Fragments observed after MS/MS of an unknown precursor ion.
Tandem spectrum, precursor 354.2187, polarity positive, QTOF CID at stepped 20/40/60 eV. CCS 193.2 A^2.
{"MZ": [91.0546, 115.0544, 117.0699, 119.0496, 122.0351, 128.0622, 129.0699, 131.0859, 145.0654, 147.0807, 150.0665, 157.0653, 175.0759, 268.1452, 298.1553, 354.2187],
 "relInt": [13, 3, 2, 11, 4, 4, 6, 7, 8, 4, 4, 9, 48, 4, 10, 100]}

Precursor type [M+H]+; M(neutral) = 354.2187 - 1.0073 = 353.2114 Da.
Mass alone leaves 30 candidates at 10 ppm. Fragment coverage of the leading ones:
C18H28FN3O3 -0.1 ppm, 84%
C21H27N3O2 +3.1 ppm, 100%
C18H31N3O2S -6.4 ppm, 84%
Fragment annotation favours C21H27N3O2, with a +3.1 ppm error and RDBE of 10.
My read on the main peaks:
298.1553 C17H20N3O2+, loss of butene (C4H8)
175.0759 C11H11O2+, loss of C10H17N3
157.0653 C11H9O+, loss of C10H19N3O
145.0654 C10H9O+, loss of C11H19N3O
131.0859 C10H11+, loss of C11H17N3O2
129.0699 C10H9+, loss of C11H19N3O2
128.0622 C10H8+, loss of C11H20N3O2
119.0496 C8H7O+, loss of C13H21N3O
91.0546 C7H7+, loss of C14H21N3O2; benzyl/tropylium
The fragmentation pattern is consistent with CC(C)Cn1ncc(NC(=O)c2cccc(C3CCOC3)c2)c1C1CC1, formula C21H27N3O2.
